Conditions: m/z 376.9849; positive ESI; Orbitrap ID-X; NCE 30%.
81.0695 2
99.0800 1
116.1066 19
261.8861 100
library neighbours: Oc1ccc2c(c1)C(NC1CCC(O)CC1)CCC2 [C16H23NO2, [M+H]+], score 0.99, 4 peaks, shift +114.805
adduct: [M+H]+
formula: C13H18Br2N2O
class: Phenylmethylamines
smiles: Nc1c(Br)cc(Br)cc1CNC1CCC(O)CC1
